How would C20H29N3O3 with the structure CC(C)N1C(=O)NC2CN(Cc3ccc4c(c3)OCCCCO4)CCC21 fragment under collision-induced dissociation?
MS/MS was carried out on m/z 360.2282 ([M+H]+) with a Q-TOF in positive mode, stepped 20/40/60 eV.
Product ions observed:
+++ above 30% of base peak: 177.092 [C11H13O2+],123.045 [C7H7O2+]. ++ 5-30%: 135.045 [C8H7O2+]. + below 5%: 360.229 [C20H30N3O3+],77.039 [C6H5+].
